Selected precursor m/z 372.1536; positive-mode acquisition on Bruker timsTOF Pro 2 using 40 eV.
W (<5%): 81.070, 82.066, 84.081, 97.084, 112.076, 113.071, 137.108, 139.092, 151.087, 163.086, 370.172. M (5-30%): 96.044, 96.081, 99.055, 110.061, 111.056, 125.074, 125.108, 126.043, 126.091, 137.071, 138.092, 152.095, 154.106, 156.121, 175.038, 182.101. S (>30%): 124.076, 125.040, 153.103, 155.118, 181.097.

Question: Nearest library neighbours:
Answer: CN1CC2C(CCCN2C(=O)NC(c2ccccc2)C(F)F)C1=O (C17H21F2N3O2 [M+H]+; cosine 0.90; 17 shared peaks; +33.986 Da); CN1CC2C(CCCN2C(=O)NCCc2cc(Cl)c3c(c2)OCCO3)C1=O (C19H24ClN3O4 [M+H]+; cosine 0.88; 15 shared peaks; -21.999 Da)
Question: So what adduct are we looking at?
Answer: [M+H]+
Question: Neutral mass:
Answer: 371.1457
Question: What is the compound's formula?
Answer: C17H20F3N3O3
Question: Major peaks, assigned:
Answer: 181.097 C9H13N2O2+, 175.038 C8H6F3O+, 155.118 C8H15N2O+, 153.103 C8H13N2O+, 138.092 C8H12NO+, 125.040 C7H6FO+, 124.076 C7H10NO+, 96.081 C6H10N+
Question: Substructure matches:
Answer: lactam; urea; benzene ring; piperidine; aryl fluoride
Question: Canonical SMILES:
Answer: CN1CC2C(CCCN2C(=O)NCc2ccc(OC(F)F)c(F)c2)C1=O
